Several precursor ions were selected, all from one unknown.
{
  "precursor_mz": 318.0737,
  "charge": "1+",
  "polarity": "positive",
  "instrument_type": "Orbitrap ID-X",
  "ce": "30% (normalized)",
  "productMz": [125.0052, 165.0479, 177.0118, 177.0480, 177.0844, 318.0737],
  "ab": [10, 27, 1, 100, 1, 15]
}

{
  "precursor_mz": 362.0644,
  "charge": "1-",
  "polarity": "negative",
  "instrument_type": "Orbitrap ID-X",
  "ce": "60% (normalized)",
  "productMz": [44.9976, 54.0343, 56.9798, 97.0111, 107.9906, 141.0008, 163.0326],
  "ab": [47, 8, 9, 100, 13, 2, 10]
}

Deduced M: 317.0664 from 318.0737 as [M+H]+, 317.0662 from 362.0644 as [M+HCOO]-.
Q: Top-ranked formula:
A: C15H15N3OS2
Q: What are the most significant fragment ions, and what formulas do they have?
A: from the [M+H]+ precursor, 177.0480 C9H9N2S+; 165.0479 C8H9N2S+; 125.0052 C6H5OS+
Q: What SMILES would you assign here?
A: n1(C)nc(-c2cccs2)cc1CNC(=O)c1cc(C)cs1
